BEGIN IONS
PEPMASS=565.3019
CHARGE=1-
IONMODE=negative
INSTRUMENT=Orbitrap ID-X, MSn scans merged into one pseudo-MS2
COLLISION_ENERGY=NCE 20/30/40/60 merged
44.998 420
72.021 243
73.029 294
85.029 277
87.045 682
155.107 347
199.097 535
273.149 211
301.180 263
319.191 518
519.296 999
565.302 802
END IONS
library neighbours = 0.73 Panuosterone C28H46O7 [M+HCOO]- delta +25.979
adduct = [M+HCOO]-
neutral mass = 520.3036
candidate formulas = C25H49ClN4OS2 (+0.1 ppm), C29H44O8 (+0.2 ppm), C26H44F3N2O3P (-0.9 ppm), C22H42ClFN8O3 (-3.0 ppm), C26H49Cl2F3O2 (-4.8 ppm); 85 CHNOPSFCl formulas within 5 ppm
formula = C29H44O8
groups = lactone, ketone, alcohol, steroid-type tetracycle
smiles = CC1OC(=O)C(C)C1CC(O)C(C)(O)C1CCC2(O)C3=CC(=O)C4CC(O)C(O)CC4(C)C3CCC12C
name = Cyasterone
main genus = Ajuga
